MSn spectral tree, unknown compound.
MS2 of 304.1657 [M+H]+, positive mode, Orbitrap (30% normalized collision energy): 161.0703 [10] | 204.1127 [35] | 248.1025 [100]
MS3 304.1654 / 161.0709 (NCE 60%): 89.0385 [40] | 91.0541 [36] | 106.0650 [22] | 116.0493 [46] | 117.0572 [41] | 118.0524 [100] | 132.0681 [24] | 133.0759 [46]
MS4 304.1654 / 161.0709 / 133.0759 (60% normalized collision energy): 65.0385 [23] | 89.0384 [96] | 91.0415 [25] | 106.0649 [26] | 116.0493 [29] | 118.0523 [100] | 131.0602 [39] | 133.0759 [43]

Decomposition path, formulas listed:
C16H22N3O3+, minus C7H13NO2 gives C9H9N2O+, minus CO gives C8H9N2+
1. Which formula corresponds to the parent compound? C16H21N3O3
2. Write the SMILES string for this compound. CC(C)(C)OC(=O)N1CCC2(CC1)C(=O)Nc1ncccc12
